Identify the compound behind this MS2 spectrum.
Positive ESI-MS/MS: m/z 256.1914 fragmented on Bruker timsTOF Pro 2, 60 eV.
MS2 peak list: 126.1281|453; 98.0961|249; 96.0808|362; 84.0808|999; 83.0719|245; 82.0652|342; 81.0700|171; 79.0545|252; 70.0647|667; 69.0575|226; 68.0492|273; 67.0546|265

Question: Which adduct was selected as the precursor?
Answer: [M+H]+
Question: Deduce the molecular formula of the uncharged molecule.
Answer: C14H25NO3
Question: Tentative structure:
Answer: C1CC(CO)(C(C)C)CN1C(=O)COCC1CC1
